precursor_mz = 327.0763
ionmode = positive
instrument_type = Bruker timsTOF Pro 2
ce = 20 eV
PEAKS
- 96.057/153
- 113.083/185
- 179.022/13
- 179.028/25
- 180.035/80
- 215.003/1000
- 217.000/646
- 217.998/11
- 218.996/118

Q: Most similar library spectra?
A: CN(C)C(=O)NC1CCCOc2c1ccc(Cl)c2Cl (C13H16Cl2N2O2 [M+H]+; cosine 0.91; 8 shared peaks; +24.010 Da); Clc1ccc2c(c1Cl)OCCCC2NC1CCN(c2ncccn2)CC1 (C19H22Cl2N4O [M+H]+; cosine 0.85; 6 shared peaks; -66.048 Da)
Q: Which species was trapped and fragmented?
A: [M+H]+
Q: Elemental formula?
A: C14H16Cl2N4O
Q: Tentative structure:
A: C1CCOc2c(ccc(Cl)c2Cl)C1NCc1cnn(C)n1
